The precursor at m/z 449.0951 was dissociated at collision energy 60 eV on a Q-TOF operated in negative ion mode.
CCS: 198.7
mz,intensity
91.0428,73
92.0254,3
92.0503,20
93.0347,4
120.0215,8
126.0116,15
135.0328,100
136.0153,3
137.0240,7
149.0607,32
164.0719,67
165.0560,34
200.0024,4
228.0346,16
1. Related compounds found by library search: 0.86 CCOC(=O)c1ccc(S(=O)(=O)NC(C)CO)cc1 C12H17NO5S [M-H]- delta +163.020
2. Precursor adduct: [M-H]-
3. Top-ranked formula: C21H23ClN2O5S
4. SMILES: CCOC(=O)c1ccc(S(=O)(=O)N2CCC(C(=O)Nc3ccc(Cl)cc3)CC2)cc1
